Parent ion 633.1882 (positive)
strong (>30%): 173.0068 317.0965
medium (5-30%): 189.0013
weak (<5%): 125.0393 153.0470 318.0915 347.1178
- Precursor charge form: [2M+H]+
- Chemical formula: C13H17FN2O4S
- Write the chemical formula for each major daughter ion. 317.0965 C13H18FN2O4S+; 189.0013 C7H6FO3S+; 173.0068 C7H6FO2S+
- Give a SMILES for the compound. COc1ccc(S(=O)(=O)NC2C(=O)NCC2(C)C)cc1F
- Instrument: Bruker timsTOF Pro 2
- CE: stepped 20/40/60 eV
- Collision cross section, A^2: 239.6
